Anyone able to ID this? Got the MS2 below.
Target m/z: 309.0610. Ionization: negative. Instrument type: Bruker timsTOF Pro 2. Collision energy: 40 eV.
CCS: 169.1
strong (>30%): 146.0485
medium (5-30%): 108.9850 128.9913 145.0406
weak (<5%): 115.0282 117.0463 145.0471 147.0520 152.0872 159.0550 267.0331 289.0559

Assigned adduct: [M-H]-. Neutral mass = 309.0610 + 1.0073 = 310.0683 Da.
Formula: C15H13ClF2N2O, -0.6 ppm, RDBE 9 (one of 67 candidates at 10 ppm).
Reading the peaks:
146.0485 C8H6N2O-, loss of C7H6ClF2
145.0406 C8H5N2O-, loss of C7H7ClF2
128.9913 C6H3ClF-, loss of C9H9FN2O
117.0463 C7H5N2-, loss of C8H7ClF2O
108.9850 C6H2Cl-, loss of C9H10F2N2O
Conclusion: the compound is CC(=O)Nc1cc(NCc2ccc(Cl)cc2F)ccc1F, formula C15H13ClF2N2O.
